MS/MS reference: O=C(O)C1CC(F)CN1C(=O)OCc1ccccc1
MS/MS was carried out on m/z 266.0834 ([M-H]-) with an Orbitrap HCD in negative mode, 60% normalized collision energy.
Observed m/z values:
idx,mz,RA [%],ion
1,41.9980,10,CNO-
2,66.0342,100,C4H4N-
3,68.0499,5,C4H6N-
4,94.0292,3,C5H4NO-
5,105.0338,5,C7H5O-
6,107.0495,84,C7H7O-
7,110.0239,3,C5H4NO2-
8,121.0288,6,
9,135.0443,14,C8H7O2-
